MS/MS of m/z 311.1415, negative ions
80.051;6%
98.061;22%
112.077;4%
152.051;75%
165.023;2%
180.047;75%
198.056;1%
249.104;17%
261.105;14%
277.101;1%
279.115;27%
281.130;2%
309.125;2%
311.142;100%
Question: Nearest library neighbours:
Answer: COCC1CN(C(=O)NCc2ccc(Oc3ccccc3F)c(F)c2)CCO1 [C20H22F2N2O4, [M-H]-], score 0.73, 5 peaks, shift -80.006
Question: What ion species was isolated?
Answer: [M-H]-
Question: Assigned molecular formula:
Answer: C15H21FN2O4
Question: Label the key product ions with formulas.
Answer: 279.115 C14H16FN2O3-; 180.047 C9H7FNO2-; 152.051 C8H7FNO-
Question: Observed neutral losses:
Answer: CH4O (methanol) to 279.115
Question: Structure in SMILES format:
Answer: c1c(CNC(=O)N2CC(OC)CC2CO)ccc(OC)c1F
Question: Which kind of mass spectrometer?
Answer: Bruker timsTOF Pro 2
Question: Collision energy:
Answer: 20 eV
Question: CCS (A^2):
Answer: 177.0
